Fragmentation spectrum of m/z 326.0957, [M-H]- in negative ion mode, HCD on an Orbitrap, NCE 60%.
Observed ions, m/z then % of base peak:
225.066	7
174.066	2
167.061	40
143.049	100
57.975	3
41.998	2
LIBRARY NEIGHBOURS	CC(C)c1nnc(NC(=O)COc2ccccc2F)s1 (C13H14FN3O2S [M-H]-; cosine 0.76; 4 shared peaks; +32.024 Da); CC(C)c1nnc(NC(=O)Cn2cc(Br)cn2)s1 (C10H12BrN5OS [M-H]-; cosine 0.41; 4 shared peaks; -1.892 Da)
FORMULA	C17H17N3O2S
SMILES	CC(C)c1nnc(NC(=O)COc2ccc3ccccc3c2)s1
